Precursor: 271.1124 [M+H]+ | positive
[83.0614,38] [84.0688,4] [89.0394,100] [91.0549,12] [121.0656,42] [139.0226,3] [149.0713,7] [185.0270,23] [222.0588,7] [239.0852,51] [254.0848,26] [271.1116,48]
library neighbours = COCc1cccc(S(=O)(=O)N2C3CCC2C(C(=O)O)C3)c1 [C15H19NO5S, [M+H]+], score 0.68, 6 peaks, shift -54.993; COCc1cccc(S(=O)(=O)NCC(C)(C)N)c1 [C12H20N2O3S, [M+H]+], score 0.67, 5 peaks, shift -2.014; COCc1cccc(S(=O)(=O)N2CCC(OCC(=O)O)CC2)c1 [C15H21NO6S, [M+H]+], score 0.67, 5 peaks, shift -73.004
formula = C12H18N2O3S
precursor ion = C12H19N2O3S+
fragments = 239.0852 C11H15N2O2S+; 121.0656 C8H9O+; 89.0394 C7H5+
diagnostic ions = 91.0549 = benzyl/tropylium
name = (3S)-1-[3-(methoxymethyl)benzenesulfonyl]pyrrolidin-3-amine
smiles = COCc1cccc(S(=O)(=O)N2CCC(N)C2)c1
instrument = Bruker timsTOF Pro 2
collision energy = stepped 20/40/60 eV
ccs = 166.5
